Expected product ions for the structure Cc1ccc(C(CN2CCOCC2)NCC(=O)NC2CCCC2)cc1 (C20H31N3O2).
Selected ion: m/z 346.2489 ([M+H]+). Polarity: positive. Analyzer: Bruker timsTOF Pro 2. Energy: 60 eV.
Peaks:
204.1388 ... 45 C13H18NO+
189.1146 ... 19 C12H15NO+
158.0969 ... 35 C11H12N+
144.0813 ... 35 C10H10N+
143.0734 ... 20 C10H9N+
132.0822 ... 19 C9H10N+
131.0858 ... 22 C10H11+
131.0734 ... 35 C9H9N+
130.0657 ... 49 C9H8N+
128.0627 ... 35 C10H8+
119.0861 ... 100 C9H11+
117.0705 ... 50 C9H9+
115.0547 ... 21 C9H7+
105.0704 ... 82 C8H9+
103.0546 ... 19 C8H7+
91.0548 ... 79 C7H7+
Ion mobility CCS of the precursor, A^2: 193.0
